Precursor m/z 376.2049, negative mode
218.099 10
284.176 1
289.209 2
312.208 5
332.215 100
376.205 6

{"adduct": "[M-H]-", "neutral_mass": "377.2115", "formula": "C20H28FN3O3", "precursor_ion": "C20H27FN3O3-", "fragments": "332.215 C19H27FN3O-, 312.208 C19H26N3O-, 218.099 C13H13FNO-", "smiles": "CCN1CCN(c2ccc(F)cc2C(C)NC(=O)C2(C(=O)O)CCC2)CC1", "instrument": "Bruker timsTOF Pro 2", "collision_energy": "20 eV", "ccs": "195.3"}
